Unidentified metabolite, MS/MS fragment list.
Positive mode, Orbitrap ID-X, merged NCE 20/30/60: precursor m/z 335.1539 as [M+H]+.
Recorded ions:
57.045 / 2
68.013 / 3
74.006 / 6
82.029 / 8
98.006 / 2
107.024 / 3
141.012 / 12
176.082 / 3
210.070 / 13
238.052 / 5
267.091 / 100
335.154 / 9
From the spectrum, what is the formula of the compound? C16H22N4O2S. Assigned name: 5-(cyclopentylthio)-1,3-dimethyl-7-propylpyrimido[4,5-d]pyrimidine-2,4(1H,3H)-dione. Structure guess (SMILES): CCCc1nc(SC2CCCC2)c2c(=O)n(C)c(=O)n(C)c2n1.
